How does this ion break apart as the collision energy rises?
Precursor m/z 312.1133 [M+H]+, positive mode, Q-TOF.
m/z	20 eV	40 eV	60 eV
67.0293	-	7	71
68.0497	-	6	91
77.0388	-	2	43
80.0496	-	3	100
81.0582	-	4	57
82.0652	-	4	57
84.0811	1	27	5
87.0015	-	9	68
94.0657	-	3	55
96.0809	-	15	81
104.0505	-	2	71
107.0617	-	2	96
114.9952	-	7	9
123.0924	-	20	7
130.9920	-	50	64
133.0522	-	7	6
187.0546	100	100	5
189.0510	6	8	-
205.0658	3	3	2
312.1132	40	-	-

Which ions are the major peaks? 187.0546 C7H11N2O2S+; 123.0924 C7H11N2+; 94.0657 C6H8N+; 87.0015 C2H3N2S+; 67.0293 C3H3N2+
What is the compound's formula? C12H17N5O3S
In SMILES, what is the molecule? CC(C)Cn1cnc(S(=O)(=O)Nc2noc(C3CC3)n2)c1
What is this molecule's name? N-(5-cyclopropyl-1,2,4-oxadiazol-3-yl)-1-(2-methylpropyl)-1H-imidazole-4-sulfonamide
